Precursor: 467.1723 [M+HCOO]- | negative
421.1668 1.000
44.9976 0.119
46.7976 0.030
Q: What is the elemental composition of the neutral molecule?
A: C26H22N4O2
Q: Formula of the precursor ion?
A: C27H23N4O4-
Q: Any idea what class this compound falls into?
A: Organoheterocyclic compounds > Quinolines and derivatives
Q: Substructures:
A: amide, methoxy, benzene ring, pyridine, indole
Q: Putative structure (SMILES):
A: COc1ccc2[nH]cc(CCNC(=O)c3cc(-c4ccccn4)nc4ccccc34)c2c1
Q: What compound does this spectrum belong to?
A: N-[2-(5-METHOXY-1H-INDOL-3-YL)ETHYL]-2-(PYRIDIN-2-YL)QUINOLINE-4-CARBOXAMIDE
Q: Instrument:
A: Orbitrap ID-X
Q: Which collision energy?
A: 15% (normalized)
